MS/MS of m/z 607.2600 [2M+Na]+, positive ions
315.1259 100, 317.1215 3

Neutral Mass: 292.1358
Formula: C14H20N4OS
Precursor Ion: C28H40N8NaO2S2+
Fragments: 315.1259 C14H20N4NaOS+
Rdbe: 7
Instrument: Bruker timsTOF Pro 2
Collision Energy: 60 eV
Ccs: 244.8
